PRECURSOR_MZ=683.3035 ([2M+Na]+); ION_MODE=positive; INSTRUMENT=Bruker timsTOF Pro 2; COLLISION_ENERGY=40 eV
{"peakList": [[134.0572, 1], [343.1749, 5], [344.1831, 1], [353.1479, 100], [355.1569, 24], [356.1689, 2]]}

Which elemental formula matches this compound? C18H22N2O4. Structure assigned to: 5-(3-methoxyphenyl)-1-[5-(propan-2-yl)-1,2-oxazole-3-carbonyl]pyrrolidin-3-ol. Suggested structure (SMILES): COc1cccc(C2CC(O)CN2C(=O)c2cc(C(C)C)on2)c1.
